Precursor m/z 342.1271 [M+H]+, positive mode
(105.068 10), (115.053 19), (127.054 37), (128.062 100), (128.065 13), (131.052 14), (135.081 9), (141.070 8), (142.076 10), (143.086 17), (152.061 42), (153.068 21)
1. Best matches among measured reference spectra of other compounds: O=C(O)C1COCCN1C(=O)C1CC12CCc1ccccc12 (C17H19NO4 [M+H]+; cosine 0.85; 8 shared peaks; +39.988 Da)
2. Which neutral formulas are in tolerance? C18H19N3O2S (+0.1 ppm), C13H14F3N7O (-4.0 ppm), C11H22ClFN5O2P (+4.3 ppm), C11H16FN9OS (+4.6 ppm), C13H25FNO4PS (-8.1 ppm); 63 CHNOPSFCl formulas within 10 ppm
3. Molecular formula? C18H19N3O2S
4. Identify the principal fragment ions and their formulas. 143.086 C11H11+; 142.076 C11H10+; 141.070 C11H9+; 128.062 C10H8+; 127.054 C10H7+; 115.053 C9H7+; 105.068 C8H9+
5. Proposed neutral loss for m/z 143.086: C7H9N3O2S
6. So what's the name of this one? 1-[(1-benzofuran-2-yl)(cyclopropyl)methyl]-3-methyl-3-[(1,3-thiazol-2-yl)methyl]urea
7. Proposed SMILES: CN(Cc1nccs1)C(=O)NC(c1cc2ccccc2o1)C1CC1
8. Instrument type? Bruker timsTOF Pro 2
9. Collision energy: 60 eV
10. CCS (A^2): 173.8
